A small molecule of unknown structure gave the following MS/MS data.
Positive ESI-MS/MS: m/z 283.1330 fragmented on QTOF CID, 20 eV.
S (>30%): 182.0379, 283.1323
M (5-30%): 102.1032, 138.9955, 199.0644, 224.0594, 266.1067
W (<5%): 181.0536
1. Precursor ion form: [M+H]+
2. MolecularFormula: C13H19ClN4O
3. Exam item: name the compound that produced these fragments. N-[2-({amino[(propan-2-yl)amino]methylidene}amino)ethyl]-4-chlorobenzamide
4. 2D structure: CC(C)NC(N)=NCCNC(=O)c1ccc(Cl)cc1
